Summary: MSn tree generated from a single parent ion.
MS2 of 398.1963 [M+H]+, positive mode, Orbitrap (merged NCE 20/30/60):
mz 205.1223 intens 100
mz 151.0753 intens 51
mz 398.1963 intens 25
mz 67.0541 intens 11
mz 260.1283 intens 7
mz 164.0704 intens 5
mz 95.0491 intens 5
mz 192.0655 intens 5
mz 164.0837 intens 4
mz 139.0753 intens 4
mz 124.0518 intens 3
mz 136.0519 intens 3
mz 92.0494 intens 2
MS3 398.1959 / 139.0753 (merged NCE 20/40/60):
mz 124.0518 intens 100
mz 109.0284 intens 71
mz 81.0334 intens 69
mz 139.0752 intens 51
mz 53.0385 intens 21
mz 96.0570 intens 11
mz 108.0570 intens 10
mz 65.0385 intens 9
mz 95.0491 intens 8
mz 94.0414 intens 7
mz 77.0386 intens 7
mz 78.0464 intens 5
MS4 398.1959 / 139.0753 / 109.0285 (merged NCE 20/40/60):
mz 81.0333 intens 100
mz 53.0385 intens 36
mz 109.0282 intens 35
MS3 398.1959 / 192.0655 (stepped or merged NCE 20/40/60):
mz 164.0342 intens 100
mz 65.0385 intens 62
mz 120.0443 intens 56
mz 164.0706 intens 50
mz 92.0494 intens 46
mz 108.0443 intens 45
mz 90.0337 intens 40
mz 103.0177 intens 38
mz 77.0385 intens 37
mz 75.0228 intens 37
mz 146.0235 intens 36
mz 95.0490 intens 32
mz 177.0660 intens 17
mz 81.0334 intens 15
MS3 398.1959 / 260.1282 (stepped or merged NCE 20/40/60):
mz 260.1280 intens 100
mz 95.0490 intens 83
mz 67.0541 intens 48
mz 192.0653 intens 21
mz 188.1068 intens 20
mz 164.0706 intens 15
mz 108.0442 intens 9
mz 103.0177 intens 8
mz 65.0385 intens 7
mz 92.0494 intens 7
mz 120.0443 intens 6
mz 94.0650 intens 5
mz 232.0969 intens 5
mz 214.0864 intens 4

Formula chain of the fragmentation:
C23H28NO5+, minus C15H17NO3 gives C8H11O2+, minus C2H6 gives C6H5O2+
C23H28NO5+, minus C13H18O2 gives C10H10NO3+
C23H28NO5+, minus C8H10O2 gives C15H18NO3+
Elemental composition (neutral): C23H27NO5
Translate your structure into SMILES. CCOC(=O)c1ccc(NC(=O)C2(c3ccc(OC)c(OC)c3)CCCC2)cc1
